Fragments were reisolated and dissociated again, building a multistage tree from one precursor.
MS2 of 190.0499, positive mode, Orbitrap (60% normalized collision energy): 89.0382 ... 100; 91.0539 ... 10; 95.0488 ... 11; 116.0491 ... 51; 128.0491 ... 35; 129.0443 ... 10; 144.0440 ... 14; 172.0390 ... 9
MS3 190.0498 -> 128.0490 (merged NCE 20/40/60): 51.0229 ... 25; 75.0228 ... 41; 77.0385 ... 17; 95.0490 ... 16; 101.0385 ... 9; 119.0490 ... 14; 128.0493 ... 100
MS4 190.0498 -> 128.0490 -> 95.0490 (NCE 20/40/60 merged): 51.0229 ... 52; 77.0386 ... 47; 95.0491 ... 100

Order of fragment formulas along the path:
C10H8NO3+ -(CH2O3)-> C9H6N+
Adduct: [M+H]+
Formula: C10H7NO3
Smiles: O=C(O)c1c[nH]c(=O)c2ccccc12
